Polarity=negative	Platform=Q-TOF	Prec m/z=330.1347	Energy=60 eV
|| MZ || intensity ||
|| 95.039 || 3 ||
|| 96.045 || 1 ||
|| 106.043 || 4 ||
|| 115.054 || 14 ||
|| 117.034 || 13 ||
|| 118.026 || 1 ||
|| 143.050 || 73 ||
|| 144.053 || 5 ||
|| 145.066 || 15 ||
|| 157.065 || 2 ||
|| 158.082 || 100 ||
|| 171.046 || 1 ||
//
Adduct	[M-H]-
Neutral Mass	331.1420
Precursor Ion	C18H20NO5-
Fragments	158.082 C7H12NO3-; 145.066 C10H9O-; 143.050 C10H7O-
Formula	C18H21NO5
Rdbe	9
Groups	carboxylic acid; amide; benzene ring; furan
Smiles	CC(C(=O)N(CC(=O)O)C1CCOCC1)c1cc2ccccc2o1
